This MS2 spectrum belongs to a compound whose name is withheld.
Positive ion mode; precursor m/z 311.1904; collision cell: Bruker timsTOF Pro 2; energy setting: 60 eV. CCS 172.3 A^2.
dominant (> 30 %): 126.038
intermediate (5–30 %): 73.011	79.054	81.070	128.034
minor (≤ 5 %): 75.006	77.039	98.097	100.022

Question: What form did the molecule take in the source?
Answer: [M+H]+
Question: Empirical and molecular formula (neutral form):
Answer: C15H26N4OS
Question: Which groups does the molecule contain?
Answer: tertiary amine; urea; thiazole
Question: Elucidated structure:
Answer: Cc1csc(C(C)NC(=O)NCC2(N(C)C)CCCC2)n1
